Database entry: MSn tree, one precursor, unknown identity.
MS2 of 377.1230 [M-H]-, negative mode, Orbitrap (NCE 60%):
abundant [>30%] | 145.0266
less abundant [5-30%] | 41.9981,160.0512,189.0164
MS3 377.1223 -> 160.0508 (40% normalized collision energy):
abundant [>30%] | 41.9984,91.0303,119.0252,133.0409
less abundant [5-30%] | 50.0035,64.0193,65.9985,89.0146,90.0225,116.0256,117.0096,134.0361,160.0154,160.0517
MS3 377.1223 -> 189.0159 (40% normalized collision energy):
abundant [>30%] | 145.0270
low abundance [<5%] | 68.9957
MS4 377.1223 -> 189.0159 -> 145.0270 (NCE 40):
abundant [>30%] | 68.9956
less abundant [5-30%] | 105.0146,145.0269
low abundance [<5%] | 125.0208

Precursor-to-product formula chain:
C18H16F3N4O2- -(C10H10F3NO)-> C8H6N3O-
1. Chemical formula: C18H17F3N4O2
2. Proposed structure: C1CN(c2ccc(NC(=O)c3ccc(C(F)(F)F)cc3)cn2)C(=O)N1CC
